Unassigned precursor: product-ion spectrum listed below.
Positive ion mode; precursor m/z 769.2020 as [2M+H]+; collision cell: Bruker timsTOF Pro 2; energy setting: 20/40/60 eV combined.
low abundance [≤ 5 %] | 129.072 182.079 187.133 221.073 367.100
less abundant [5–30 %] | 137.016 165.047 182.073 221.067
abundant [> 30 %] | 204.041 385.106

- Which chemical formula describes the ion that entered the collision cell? C38H35Cl2N8O6+
- What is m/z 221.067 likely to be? C9H9N4O3+
- Molecular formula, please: C19H17ClN4O3
- Output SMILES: Cc1cc(C(=O)NCC2(c3ccc(Cl)cc3)CC2)nc2nc(O)[nH]c(=O)c12
